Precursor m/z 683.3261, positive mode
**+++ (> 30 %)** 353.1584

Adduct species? [2M+Na]+
So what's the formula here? C17H22N4O3
Determine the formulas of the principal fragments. 353.1584 C17H22N4NaO3+
Instrument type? Bruker timsTOF Pro 2
CE: stepped 20/40/60 eV
CCS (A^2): 246.0
